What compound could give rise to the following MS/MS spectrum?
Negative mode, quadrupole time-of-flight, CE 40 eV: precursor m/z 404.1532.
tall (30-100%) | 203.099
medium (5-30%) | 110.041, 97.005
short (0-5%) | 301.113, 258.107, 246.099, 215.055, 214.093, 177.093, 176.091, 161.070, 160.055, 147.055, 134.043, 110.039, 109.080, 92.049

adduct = [M-H]-
formula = C22H20FN5O2
groups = amide, benzene ring, pyrazole, aryl fluoride
smiles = c1(-c2ccccc2)noc(CNC(=O)c2cnn(-c3ccc(F)cc3)c2C(C)C)n1
